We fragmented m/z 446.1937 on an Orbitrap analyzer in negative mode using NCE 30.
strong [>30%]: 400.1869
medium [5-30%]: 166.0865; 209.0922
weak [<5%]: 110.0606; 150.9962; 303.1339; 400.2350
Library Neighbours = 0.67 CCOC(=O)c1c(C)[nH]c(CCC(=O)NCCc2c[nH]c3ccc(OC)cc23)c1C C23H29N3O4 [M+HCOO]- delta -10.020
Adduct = [M+HCOO]-
Formula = C21H27N3O5
Precursor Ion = C22H28N3O7-
Fragments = 400.1869 C21H26N3O5-, 209.0922 C10H13N2O3-
Smiles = CCOC(=O)c1c(C)[nH]c(C(=O)N2CCCC(C(=O)NCc3ccco3)C2)c1C
Name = ETHYL 5-(3-{[(FURAN-2-YL)METHYL]CARBAMOYL}PIPERIDINE-1-CARBONYL)-2,4-DIMETHYL-1H-PYRROLE-3-CARBOXYLATE
